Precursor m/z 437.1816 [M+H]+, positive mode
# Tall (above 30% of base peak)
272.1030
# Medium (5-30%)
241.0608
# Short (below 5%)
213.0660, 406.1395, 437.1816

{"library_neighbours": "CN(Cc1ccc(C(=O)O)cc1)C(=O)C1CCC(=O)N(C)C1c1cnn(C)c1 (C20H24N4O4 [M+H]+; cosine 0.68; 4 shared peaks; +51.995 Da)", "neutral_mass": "436.1747", "candidate_formulas": "C11H24F4N10O2S (+0.6 ppm), C23H24N4O5 (-0.8 ppm), C19H20F4N8 (-0.9 ppm), C17H25N8O4P (+1.6 ppm), C16H24N10O3S (-2.4 ppm); 96 CHNOPSFCl formulas within 5 ppm", "formula": "C23H24N4O5", "fragments": "272.1030 C14H14N3O3+, 241.0608 C13H9N2O3+", "groups": "ester, amide, benzene ring", "smiles": "CCOC(=O)c1cccc(NC(=O)Cn2c(=O)c(CCC(=O)NC)nc3ccccc32)c1", "name": "ETHYL 3-(2-{3-[2-(METHYLCARBAMOYL)ETHYL]-2-OXO-1,2-DIHYDROQUINOXALIN-1-YL}ACETAMIDO)BENZOATE", "instrument": "Orbitrap ID-X", "collision_energy": "15% (normalized)"}
